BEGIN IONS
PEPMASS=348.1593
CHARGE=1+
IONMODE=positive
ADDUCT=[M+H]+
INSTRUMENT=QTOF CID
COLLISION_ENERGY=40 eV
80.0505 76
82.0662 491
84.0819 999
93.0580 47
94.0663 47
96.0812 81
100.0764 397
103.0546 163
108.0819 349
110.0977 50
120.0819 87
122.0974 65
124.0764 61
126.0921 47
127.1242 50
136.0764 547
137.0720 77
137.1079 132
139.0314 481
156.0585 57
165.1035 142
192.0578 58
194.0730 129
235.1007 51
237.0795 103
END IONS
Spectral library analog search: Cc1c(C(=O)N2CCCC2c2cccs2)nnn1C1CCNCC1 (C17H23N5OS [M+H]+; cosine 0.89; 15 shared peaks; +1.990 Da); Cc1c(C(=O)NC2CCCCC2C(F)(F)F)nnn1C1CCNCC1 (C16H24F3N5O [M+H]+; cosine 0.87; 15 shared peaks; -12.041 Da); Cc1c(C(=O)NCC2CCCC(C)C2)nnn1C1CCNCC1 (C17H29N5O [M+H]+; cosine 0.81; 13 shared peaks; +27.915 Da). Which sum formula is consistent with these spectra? C17H22ClN5O. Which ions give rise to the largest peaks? 139.0314 C8H8Cl+; 84.0819 C5H10N+; 82.0662 C5H8N+. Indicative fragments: 84.0819 = tetrahydropyridinium (piperidine type). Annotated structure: Cc1c(C(=O)NCCc2cccc(Cl)c2)nnn1C1CCNCC1. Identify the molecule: N-[2-(3-chlorophenyl)ethyl]-5-methyl-1-(piperidin-4-yl)-1H-1,2,3-triazole-4-carboxamide.
